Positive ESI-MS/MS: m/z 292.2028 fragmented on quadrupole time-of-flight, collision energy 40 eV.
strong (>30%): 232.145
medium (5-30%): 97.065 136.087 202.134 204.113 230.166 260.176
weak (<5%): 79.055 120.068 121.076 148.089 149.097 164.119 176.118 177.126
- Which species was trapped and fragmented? [M+H]+
- Key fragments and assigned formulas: 260.176 C15H22N3O+; 232.145 C13H18N3O+; 204.113 C11H14N3O+; 202.134 C12H16N3+; 136.087 C7H10N3+
- Assignment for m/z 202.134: C12H16N3+
- What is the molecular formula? C16H25N3O2
- What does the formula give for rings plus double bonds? 6
- Present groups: methoxy, pyrimidine
- Best-matching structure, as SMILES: COC1(CNc2cc(C)nc(C3CCC3)n2)CCOCC1
